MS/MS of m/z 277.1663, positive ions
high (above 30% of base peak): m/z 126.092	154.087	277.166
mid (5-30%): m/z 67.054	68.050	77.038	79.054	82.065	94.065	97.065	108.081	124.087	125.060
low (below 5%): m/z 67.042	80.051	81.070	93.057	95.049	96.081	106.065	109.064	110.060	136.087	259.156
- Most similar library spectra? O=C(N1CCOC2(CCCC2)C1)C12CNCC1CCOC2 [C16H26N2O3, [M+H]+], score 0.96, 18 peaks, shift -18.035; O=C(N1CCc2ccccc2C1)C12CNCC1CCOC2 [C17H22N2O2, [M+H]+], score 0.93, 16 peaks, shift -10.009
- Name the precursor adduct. [M+H]+
- Formula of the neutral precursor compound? C14H20N4O2
- Report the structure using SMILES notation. CCc1ncc(NC(=O)C23CNCC2CCOC3)cn1
- Instrument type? Bruker timsTOF Pro 2
- Collision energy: stepped 20/40/60 eV
- CCS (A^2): 174.7
